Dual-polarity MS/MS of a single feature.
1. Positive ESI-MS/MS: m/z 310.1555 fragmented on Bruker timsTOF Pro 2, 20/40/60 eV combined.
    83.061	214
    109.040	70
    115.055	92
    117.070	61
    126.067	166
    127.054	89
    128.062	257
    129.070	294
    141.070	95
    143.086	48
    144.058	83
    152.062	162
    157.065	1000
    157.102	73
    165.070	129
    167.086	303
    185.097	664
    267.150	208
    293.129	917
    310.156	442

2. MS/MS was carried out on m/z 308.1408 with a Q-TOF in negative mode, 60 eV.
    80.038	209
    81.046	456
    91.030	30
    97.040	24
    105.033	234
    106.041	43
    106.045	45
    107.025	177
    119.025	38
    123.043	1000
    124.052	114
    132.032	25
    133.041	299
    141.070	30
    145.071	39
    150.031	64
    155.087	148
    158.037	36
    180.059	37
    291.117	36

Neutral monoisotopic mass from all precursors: 309.1482 from 310.1555 as [M+H]+, 309.1481 from 308.1408 as [M-H]-.
Q: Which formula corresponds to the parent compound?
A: C18H19N3O2
Q: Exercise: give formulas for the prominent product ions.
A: from the [M+H]+ precursor, 293.129 C18H17N2O2+, 185.097 C13H13O+, 167.086 C13H11+, 157.065 C11H9O+, 129.070 C10H9+
Q: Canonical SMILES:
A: NC(=O)c1cc(NC(=O)C2CC23CCCc2ccccc23)c[nH]1
